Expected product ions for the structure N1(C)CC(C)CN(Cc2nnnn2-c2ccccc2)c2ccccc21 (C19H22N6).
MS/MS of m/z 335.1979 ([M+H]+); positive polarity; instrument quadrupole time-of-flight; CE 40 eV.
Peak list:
(147.092, 100) [C9H11N2+] (133.076, 76) [C8H9N2+] (189.139, 39) [C12H17N2+] (160.100, 24) [C10H12N2+] (173.108, 20) [C11H13N2+] (174.115, 19) [C11H14N2+] (146.097, 14) [C10H12N+] (145.077, 13) [C9H9N2+]
CCS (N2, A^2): 180.6
